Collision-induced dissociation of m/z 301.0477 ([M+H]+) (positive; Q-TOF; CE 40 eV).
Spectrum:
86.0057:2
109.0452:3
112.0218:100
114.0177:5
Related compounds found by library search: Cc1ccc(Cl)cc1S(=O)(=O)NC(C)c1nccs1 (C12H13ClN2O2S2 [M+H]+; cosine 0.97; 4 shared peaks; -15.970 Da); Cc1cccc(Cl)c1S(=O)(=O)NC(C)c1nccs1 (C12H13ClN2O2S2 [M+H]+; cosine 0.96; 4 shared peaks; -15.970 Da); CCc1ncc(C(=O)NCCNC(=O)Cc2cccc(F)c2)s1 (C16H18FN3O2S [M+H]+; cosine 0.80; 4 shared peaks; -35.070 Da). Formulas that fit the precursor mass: C12H13FN2O2S2 (+0.6 ppm), C12H5FN6O3 (-1.0 ppm), C17H13ClOS (+9.5 ppm); 70 CHNOPSFCl formulas within 10 ppm. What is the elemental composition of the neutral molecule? C12H13FN2O2S2. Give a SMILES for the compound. Cc1ccc(F)cc1S(=O)(=O)NC(C)c1nccs1.
